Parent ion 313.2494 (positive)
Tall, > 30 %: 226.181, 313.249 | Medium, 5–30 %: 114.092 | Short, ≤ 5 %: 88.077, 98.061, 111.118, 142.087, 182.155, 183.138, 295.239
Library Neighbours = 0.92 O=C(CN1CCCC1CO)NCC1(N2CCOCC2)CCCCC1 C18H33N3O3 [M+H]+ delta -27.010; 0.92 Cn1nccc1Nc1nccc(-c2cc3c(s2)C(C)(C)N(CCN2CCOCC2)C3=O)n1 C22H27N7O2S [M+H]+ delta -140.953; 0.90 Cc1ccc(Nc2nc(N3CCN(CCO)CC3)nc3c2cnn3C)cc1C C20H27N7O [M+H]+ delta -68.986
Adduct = [M+H]+
Formula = C17H32N2O3
Fragments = 226.181 C13H24NO2+, 114.092 C6H12NO+, 111.118 C8H15+
Neutral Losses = C4H9NO (morpholine) to 226.181
Smiles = CC1(C)CCCCC1C(=O)N(CCO)CCN1CCOCC1
Name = N-(2-hydroxyethyl)-2,2-dimethyl-N-[2-(morpholin-4-yl)ethyl]cyclohexane-1-carboxamide
Instrument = Bruker timsTOF Pro 2
Collision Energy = stepped 20/40/60 eV
Ccs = 175.9
